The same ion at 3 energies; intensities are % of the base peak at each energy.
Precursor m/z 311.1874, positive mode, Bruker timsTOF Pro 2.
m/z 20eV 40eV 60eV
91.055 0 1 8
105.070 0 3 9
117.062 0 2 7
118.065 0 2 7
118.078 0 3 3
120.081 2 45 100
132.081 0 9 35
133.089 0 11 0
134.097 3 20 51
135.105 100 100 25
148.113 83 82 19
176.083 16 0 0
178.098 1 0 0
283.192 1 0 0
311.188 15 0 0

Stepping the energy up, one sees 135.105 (C9H13N+) lose its lead to 120.081 (C8H10N+).
Question: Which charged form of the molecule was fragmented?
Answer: [M+H]+
Question: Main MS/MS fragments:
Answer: 176.083 C9H10N3O+; 148.113 C10H14N+; 135.105 C9H13N+; 134.097 C9H12N+; 133.089 C9H11N+; 132.081 C9H10N+; 120.081 C8H10N+
Question: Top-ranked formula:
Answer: C18H22N4O
Question: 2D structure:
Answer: Cc1ccc(N(C)Cc2cc(-c3cnn(C)c3C)no2)c(C)c1
